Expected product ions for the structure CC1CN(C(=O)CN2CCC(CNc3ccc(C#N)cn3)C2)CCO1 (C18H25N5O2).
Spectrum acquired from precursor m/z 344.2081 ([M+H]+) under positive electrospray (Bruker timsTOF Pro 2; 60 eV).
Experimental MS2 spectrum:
96.081   26 | 103.030   48 | 130.041   17 | 132.056   20 | 144.057   12 | 156.057   9 | 157.064   42 | 172.088   100
